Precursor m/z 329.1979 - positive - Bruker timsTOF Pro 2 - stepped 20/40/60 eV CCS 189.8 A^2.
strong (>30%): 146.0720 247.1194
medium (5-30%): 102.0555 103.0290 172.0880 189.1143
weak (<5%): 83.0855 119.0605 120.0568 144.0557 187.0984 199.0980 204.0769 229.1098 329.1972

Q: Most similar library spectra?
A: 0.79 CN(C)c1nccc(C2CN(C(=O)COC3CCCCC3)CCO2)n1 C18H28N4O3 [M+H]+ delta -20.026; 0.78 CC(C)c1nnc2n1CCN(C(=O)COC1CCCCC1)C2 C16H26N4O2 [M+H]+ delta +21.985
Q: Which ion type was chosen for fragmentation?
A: [M+H]+
Q: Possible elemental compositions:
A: C9H26FN8O2P (+1.8 ppm), C18H24N4O2 (+2.1 ppm), C15H28ClF3N2 (+4.0 ppm), C11H29N4O5P (+9.3 ppm), C16H23F3N4 (+9.6 ppm); 29 CHNOPSFCl formulas within 10 ppm
Q: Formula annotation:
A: C18H24N4O2
Q: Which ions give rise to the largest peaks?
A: 247.1194 C12H15N4O2+; 189.1143 C10H13N4+; 146.0720 C8H8N3+
Q: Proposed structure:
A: N#Cc1ccc(N2CCN(C(=O)COC3CCCCC3)CC2)nc1
